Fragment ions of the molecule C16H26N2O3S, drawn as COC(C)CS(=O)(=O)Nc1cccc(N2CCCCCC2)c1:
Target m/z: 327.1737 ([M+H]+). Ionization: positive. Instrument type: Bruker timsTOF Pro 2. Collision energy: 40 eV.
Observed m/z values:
[327.1752,4] (C16H27N2O3S+)
[253.1015,3] (C12H17N2O2S+)
[190.1470,100] (C12H18N2+)
[189.1390,6] (C12H17N2+)
[162.1214,4]
[161.1081,5] (C10H13N2+)
[149.1059,3]
[147.0920,6] (C9H11N2+)
[134.0845,2] (C8H10N2+)
[133.0765,3] (C8H9N2+)
[121.0762,11] (C7H9N2+)
[120.0688,12] (C7H8N2+)
[108.0682,7] (C6H8N2+)
[94.0657,2] (C6H8N+)
Ion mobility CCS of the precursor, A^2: 181.8
